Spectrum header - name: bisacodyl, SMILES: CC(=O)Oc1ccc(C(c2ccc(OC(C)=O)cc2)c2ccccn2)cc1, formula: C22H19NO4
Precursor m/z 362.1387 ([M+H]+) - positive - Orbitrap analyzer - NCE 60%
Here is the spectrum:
tall, above 30% of base peak | 184.076
medium, 5-30% | 167.073 183.068
short, below 5% | 156.081
